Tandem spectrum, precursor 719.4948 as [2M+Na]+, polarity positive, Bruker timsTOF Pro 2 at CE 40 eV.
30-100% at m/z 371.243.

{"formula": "C19H32N4O2", "fragments": "371.243 C19H32N4NaO2+"}
